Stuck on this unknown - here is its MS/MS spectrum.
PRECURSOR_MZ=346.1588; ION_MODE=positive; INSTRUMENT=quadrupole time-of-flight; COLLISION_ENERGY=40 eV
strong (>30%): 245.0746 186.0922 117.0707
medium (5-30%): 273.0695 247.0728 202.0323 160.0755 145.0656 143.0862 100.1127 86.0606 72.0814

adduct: [M+H]+
neutral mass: 345.1511
precursor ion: C18H24N3O2S+
fragments: 273.0695 C14H13N2O2S+, 245.0746 C13H13N2OS+, 202.0323 C11H8NOS+, 100.1127 C6H14N+, 72.0814 C4H10N+
formula: C18H23N3O2S
rdbe: 9
groups: amide; thioether; benzene ring; pyrimidine
name: N-methyl-2-[(5-methyl-4-oxo-6-phenyl-1,4-dihydropyrimidin-2-yl)sulfanyl]-N-(propan-2-yl)propanamide
smiles: Cc1c(-c2ccccc2)[nH]c(SC(C)C(=O)N(C)C(C)C)nc1=O
